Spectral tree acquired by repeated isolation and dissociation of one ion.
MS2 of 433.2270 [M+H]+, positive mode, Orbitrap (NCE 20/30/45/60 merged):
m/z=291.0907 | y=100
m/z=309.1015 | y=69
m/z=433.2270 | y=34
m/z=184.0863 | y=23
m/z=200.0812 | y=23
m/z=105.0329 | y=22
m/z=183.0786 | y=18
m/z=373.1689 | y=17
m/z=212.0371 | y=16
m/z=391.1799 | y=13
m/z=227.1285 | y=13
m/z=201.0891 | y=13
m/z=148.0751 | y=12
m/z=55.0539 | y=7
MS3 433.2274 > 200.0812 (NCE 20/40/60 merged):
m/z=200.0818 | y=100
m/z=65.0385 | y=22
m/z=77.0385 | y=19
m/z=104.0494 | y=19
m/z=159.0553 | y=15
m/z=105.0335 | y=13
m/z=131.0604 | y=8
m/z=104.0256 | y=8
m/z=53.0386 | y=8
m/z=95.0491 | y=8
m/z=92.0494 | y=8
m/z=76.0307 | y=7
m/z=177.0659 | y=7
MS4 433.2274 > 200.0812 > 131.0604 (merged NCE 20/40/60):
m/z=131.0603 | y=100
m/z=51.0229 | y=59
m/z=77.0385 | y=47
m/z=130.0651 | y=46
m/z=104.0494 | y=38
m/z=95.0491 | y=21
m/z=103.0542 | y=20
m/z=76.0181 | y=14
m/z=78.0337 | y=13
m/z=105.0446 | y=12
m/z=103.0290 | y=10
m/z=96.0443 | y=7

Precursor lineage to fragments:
C22H33N4O3S+ -(C11H23NO2S)-> C11H10N3O+
{"formula": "C22H32N4O3S", "smiles": "CCN(C1CCCCC1)S(=O)(=O)c1ccc(C(=O)Nc2cc(C)nn2C(C)C)cc1"}
